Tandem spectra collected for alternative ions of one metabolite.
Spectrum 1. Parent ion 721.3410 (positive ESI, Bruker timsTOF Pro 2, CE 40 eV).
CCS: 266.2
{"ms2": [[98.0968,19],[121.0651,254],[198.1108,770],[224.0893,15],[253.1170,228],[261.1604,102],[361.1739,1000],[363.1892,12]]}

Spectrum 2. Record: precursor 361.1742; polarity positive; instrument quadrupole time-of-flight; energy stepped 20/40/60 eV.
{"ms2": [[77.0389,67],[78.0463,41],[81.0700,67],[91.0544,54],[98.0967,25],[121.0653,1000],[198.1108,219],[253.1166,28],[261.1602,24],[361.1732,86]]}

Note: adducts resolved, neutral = 360.1669 from 721.3410 as [2M+H]+, 360.1669 from 361.1742 as [M+H]+.
1. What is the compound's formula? C17H23F3N2O3
2. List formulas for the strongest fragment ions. from the [M+H]+ precursor, 198.1108 C8H15F3NO+; 121.0653 C8H9O+; 91.0544 C7H7+; 81.0700 C6H9+; 77.0389 C6H5+
3. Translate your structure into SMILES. COc1ccc(CNC(=O)NC2CCCC(OCC(F)(F)F)C2)cc1
